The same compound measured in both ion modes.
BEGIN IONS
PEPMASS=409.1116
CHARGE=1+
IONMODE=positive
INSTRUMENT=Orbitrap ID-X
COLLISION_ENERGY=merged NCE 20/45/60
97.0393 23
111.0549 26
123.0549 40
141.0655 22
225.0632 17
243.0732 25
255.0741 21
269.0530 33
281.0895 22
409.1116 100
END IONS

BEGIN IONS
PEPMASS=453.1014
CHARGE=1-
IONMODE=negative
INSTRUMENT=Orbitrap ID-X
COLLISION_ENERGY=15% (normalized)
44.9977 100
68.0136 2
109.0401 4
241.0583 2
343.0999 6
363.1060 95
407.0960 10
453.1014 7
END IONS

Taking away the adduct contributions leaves 408.1043 from 409.1116 as [M+H]+, 408.1032 from 453.1014 as [M+HCOO]-.
{"formula": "C18H15F3N4O4", "fragments": "from the [M+H]+ precursor, 281.0895 C14H12F3N2O+, 269.0530 C12H8F3N2O2+, 123.0549 C6H7N2O+, 111.0549 C5H7N2O+, 97.0393 C4H5N2O+", "smiles": "O=C1C=CN(c2c(F)cc(N3CC(CNc4ccon4)OC3=O)c(F)c2F)CC1", "name": "Contezolid"}
